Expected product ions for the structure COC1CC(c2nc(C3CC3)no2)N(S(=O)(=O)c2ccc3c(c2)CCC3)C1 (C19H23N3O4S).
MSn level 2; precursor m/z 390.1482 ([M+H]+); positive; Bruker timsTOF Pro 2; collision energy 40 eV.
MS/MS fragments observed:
ABUNDANT (above 30% of base peak): m/z 117.070 [C9H9+] 181.032 [C9H9O2S+]
LESS ABUNDANT (5-30%): m/z 115.055 [C9H7+] 145.077 [C9H9N2+] 213.059 280.101 [C14H18NO3S+]
LOW ABUNDANCE (below 5%): m/z 91.055 [C7H7+] 135.082 248.075 [C13H14NO2S+]
Ion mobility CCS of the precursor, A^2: 189.1
